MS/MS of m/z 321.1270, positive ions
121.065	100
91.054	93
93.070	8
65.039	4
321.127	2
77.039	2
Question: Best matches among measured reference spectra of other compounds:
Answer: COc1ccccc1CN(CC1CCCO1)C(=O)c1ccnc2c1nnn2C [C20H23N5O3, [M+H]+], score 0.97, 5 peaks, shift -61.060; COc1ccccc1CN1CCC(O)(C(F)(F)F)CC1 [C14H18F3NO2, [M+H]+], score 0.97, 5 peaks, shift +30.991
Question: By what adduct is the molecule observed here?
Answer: [M+H]+
Question: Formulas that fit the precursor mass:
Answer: C16H20N2O3S (+0.8 ppm), C12H23ClF2O5 (-1.5 ppm), C13H21FN2O4S (-2.8 ppm), C10H20ClF3N4O2 (-9.3 ppm); 55 CHNOPSFCl formulas within 10 ppm
Question: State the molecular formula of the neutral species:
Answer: C16H20N2O3S
Question: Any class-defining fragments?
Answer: 91.054 = benzyl/tropylium
Question: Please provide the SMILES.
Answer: CNS(=O)(=O)c1cccc(CNCc2ccccc2OC)c1
Question: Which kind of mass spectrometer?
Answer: Bruker timsTOF Pro 2
Question: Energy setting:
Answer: 20/40/60 eV combined
Question: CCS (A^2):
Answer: 175.4
